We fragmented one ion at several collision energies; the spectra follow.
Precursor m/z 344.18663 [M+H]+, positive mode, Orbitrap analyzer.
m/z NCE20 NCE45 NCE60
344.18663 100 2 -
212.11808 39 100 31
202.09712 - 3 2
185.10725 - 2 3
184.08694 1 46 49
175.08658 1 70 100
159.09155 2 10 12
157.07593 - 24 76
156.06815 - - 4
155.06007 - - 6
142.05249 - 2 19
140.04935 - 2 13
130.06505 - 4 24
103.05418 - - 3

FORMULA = C21H21N5
SMILES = Cc1nc2ccccc2n1C1CN(c2nc3c(cc2C#N)CCCC3)C1
